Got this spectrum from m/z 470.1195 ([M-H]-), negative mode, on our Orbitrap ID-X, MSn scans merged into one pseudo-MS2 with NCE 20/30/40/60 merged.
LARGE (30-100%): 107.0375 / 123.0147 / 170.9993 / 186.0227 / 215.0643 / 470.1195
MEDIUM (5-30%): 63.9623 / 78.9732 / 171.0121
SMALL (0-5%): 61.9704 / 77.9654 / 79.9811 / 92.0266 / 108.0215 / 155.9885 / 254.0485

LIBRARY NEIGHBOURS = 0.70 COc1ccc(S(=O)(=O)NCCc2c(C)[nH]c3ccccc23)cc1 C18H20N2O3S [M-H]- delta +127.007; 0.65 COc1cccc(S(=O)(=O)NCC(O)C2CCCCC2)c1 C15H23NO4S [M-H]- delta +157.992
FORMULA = C23H25N3O4S2
PRECURSOR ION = C23H24N3O4S2-
SMILES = COc1ccc(S(=O)(=O)NCCCC(=O)Nc2ccc(Sc3ccc(N)cc3)cc2)cc1
NAME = BI-6C9
